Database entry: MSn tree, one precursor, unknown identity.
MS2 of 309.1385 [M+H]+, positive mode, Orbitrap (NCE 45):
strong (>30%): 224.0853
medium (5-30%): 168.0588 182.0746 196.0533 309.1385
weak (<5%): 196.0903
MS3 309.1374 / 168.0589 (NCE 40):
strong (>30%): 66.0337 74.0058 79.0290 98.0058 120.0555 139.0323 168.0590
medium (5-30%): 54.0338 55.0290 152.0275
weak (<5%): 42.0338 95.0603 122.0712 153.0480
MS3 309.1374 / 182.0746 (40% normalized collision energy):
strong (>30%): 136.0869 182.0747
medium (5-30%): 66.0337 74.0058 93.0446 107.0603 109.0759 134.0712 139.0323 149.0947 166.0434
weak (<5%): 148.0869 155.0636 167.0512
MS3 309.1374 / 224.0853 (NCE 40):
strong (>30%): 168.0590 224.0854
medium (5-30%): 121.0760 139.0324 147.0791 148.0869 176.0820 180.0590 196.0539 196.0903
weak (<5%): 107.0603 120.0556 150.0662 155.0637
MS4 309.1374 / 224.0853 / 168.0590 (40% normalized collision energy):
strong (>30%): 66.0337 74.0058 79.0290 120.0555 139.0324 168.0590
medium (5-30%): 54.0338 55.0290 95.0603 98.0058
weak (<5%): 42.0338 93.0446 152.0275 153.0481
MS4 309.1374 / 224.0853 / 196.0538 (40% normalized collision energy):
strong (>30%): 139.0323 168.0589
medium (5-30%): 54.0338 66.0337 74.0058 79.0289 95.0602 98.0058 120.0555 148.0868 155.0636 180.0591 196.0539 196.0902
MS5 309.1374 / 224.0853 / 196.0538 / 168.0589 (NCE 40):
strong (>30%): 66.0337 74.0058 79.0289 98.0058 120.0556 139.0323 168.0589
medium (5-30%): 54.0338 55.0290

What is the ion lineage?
C14H21N4O2S+, minus C7H11NO2 gives C7H10N3S+
C14H21N4O2S+, minus C6H9NO2 gives C8H12N3S+
C14H21N4O2S+, minus C4H7NO gives C10H14N3OS+, minus C3H4O gives C7H10N3S+
C14H21N4O2S+, minus C4H7NO gives C10H14N3OS+, minus C2H4 gives C8H10N3OS+, minus CO gives C7H10N3S+
Deduce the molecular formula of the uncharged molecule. C14H20N4O2S. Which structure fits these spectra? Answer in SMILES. CSc1nc(C)cc(N2CCOC(C(=O)NC3CC3)C2)n1. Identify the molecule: N-cyclopropyl-4-[6-methyl-2-(methylsulfanyl)pyrimidin-4-yl]morpholine-2-carboxamide.
